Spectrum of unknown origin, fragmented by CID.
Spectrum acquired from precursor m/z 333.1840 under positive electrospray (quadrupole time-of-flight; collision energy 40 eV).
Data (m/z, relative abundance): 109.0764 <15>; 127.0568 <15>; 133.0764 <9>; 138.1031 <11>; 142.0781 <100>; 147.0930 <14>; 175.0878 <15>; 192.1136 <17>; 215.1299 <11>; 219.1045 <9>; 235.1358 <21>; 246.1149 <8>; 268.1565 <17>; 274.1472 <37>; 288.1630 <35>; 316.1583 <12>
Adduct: [M+H]+
Neutral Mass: 332.1761
Precursor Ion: C16H22FN6O+
Fragments: 316.1583 C16H19FN5O+; 288.1630 C15H19FN5+; 274.1472 C14H17FN5+; 192.1136 C10H14N3O+; 175.0878 C10H11N2O+; 142.0781 C6H9FN3+; 138.1031 C7H12N3+; 109.0764 C6H9N2+
Neutral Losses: H3N (ammonia) to 316.1583; CH3NO (formamide (or NH3 + CO)) to 288.1630
Formula: C16H21FN6O
Rdbe: 9
Groups: lactam; aniline nitrogen; pyrazole; pyrimidine; aryl fluoride
Smiles: n1cnc(NC2CCC(=O)NC2c2cnn(CC)c2)c(F)c1CC
